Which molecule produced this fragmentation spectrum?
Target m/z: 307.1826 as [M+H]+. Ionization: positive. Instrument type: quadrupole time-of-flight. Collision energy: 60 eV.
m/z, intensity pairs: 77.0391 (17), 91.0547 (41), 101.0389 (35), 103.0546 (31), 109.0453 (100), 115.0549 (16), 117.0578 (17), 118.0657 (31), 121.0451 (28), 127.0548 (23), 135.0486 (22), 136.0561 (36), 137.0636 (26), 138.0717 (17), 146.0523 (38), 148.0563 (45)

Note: [M+H]+ assumed; M = 307.1826 - 1.0073 = 306.1753 Da.
There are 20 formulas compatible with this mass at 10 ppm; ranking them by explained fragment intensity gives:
C17H23FN2O2 +3.2 ppm, 100%
C22H23F -10.0 ppm, 63%
C10H20F2N8O +8.2 ppm, 53%
C12H21F3N6 -8.7 ppm, 53%
C10H23FN8S +0.9 ppm, 42%
The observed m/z 148.0563 matches C9H7FN+, which is contained in C17H23FN2O2 and absent from C22H23F.
Formula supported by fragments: C17H23FN2O2, +3.2 ppm, RDBE 7.
Formulas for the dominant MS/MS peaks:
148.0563 C9H7FN+, loss of C8H17NO2
146.0523 C10H7F+, loss of C7H17N2O2
136.0561 C8H7FN+, loss of C9H17NO2
109.0453 C7H6F+, loss of C10H18N2O2; fluorobenzyl
91.0547 C7H7+, loss of C10H17FN2O2; benzyl/tropylium
Annotation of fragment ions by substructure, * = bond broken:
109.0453 *C(*)c1cccc(F)c1
Structure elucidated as O=C(NCCC1CCC1)N1CCOC(c2cccc(F)c2)C1; its formula is C17H23FN2O2.
